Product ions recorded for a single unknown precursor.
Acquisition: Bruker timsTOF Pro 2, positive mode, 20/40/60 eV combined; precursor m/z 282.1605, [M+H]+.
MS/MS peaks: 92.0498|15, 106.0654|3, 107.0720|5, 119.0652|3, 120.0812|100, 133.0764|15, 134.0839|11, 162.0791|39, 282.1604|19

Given [M+H]+, one obtains M = 282.1605 - 1.0073 = 281.1532 Da.
Mass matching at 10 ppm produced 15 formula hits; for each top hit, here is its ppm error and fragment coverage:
C17H19N3O +1.5 ppm, 96%
C14H20FN3O2 -2.6 ppm, 96%
C7H17F2N9O +2.9 ppm, 86%
Equal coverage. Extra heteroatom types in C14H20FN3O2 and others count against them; C17H19N3O stands (+1.5 ppm, RDBE 10).
The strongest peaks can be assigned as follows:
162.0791 C9H10N2O+, loss of C8H10N
134.0839 C8H10N2+, loss of C9H10NO
133.0764 C8H9N2+, loss of C9H11NO
120.0812 C8H10N+, loss of C9H10N2O
107.0720 C7H9N+, loss of C10H11N2O
92.0498 C6H6N+, loss of C11H14N2O
Substructures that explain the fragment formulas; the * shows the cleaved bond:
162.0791 *Nc1ccc2c(c1)CCC(=O)N2
134.0839 *NC(C)c1cc(C)ccn1
133.0764 *NC(C)c1cc(C)ccn1
120.0812 *C(C)c1cc(C)ccn1
It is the C17H19N3O compound drawn as Cc1ccnc(C(C)Nc2ccc3c(c2)CCC(=O)N3)c1.
